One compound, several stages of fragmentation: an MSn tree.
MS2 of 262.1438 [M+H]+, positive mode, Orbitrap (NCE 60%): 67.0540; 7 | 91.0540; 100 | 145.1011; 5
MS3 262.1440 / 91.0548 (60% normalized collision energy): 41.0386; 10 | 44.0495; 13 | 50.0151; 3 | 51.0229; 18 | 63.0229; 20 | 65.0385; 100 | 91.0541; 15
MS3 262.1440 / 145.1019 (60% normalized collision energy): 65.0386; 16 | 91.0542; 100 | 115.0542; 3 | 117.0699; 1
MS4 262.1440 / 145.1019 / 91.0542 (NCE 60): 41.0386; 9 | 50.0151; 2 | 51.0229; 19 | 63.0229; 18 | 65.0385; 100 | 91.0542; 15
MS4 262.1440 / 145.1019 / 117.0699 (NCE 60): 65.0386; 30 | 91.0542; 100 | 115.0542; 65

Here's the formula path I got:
C15H20NO3+, minus C8H13NO3 gives C7H7+
C15H20NO3+, minus C4H7NO3 gives C11H13+, minus C4H6 gives C7H7+
C15H20NO3+, minus C4H7NO3 gives C11H13+, minus C2H4 gives C9H9+
1. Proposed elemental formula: C15H19NO3
2. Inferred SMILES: CN(CC(=O)O)C(=O)C1(c2ccccc2)CCCC1
